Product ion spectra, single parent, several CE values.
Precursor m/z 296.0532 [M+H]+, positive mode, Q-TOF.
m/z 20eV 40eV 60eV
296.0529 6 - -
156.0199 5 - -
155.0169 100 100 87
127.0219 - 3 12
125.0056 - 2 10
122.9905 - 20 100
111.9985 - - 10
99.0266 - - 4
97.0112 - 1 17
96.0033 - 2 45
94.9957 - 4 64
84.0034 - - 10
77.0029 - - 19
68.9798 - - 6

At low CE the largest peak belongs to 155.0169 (C7H7O2S+); by high CE, 122.9905 (C6H3OS+) is largest.
MS2 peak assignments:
155.0169 C7H7O2S+, 127.0219 C6H7OS+, 122.9905 C6H3OS+, 97.0112 C5H5S+, 96.0033 C5H4S+, 94.9957 C5H3S+
Formula:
C12H13N3O2S2
Write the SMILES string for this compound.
COC(=O)c1cc(CSc2nnc(C3CC3)[nH]2)cs1
